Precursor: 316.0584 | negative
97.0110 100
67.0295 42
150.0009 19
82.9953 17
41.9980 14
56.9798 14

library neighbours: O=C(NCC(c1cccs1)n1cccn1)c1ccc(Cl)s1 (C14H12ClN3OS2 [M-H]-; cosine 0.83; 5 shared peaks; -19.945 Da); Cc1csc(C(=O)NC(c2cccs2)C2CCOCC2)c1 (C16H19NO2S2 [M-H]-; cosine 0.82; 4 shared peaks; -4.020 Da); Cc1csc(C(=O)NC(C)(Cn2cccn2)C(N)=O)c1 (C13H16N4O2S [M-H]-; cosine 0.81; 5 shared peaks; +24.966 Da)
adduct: [M-H]-
neutral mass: 317.0657
candidate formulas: C15H15N3OS2 (+0.1 ppm), C20H9F2NO (+1.4 ppm), C13H17FNO3PS (+1.9 ppm); 30 CHNOPSFCl formulas within 5 ppm
formula: C15H15N3OS2
fragments: 97.0110 C5H5S-; 67.0295 C3H3N2-; 41.9980 CNO-
smiles: Cc1csc(C(=O)NCC(c2ccsc2)n2cccn2)c1
instrument: Orbitrap ID-X
collision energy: 60% (normalized)
